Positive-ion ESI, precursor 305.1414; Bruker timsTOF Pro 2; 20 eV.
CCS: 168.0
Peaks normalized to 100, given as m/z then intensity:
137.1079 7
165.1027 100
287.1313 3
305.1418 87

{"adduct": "[M+H]+", "formula": "C15H17FN4O2", "precursor_ion": "C15H18FN4O2+", "smiles": "CCc1n[nH]c(=O)c(CNC(=O)c2ccc(F)cn2)c1CC"}
